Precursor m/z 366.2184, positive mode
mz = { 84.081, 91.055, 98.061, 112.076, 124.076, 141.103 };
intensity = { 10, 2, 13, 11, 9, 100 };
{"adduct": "[M+H]+", "formula": "C22H27N3O2", "fragments": "141.103 C7H13N2O+; 124.076 C7H10NO+; 112.076 C6H10NO+; 98.061 C5H8NO+; 84.081 C5H10N+", "name": "1-{[benzyl(3-methylphenyl)carbamoyl]methyl}piperidine-3-carboxamide", "smiles": "c1ccc(N(Cc2ccccc2)C(=O)CN2CCCC(C(N)=O)C2)cc1C", "instrument": "Bruker timsTOF Pro 2", "collision_energy": "40 eV", "ccs": "195.1"}
